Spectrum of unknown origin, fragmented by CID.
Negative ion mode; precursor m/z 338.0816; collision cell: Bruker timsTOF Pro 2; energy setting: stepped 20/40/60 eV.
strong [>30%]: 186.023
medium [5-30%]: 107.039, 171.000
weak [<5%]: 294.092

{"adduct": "[M-H]-", "neutral_mass": "339.0889", "precursor_ion": "C14H16N3O5S-", "fragments": "186.023 C7H8NO3S-; 171.000 C6H5NO3S-", "formula": "C14H17N3O5S", "rdbe": "8", "name": "5-{[(3-ethyl-1H-pyrazol-5-yl)methyl]sulfamoyl}-2-methoxybenzoic acid", "smiles": "CCc1cc(CNS(=O)(=O)c2ccc(OC)c(C(=O)O)c2)[nH]n1"}
